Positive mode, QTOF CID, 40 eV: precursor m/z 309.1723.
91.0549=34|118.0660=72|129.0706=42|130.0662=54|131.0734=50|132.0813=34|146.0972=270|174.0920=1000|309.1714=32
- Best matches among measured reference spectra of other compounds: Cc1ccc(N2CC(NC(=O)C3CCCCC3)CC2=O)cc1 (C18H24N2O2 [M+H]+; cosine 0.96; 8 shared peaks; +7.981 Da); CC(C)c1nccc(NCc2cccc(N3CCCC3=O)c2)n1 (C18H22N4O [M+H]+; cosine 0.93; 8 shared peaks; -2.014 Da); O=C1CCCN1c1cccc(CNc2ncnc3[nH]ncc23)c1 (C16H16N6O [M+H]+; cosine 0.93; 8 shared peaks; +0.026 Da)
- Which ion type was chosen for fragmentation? [M+H]+
- what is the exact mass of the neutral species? 308.1637
- From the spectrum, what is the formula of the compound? C18H20N4O
- Peak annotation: 174.0920 C11H12NO+; 146.0972 C10H12N+; 118.0660 C8H8N+
- Can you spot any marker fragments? 91.0549 = benzyl/tropylium
- Library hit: 1-(3-{[(2-cyclopropylpyrimidin-4-yl)amino]methyl}phenyl)pyrrolidin-2-one
- Output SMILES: O=C1CCCN1c1cccc(CNc2ccnc(C3CC3)n2)c1
